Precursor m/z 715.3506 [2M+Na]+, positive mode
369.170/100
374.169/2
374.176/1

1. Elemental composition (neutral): C18H23FN4O2
2. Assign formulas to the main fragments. 369.170 C18H23FN4NaO2+
3. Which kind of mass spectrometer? Bruker timsTOF Pro 2
4. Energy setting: 20 eV
5. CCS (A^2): 253.4
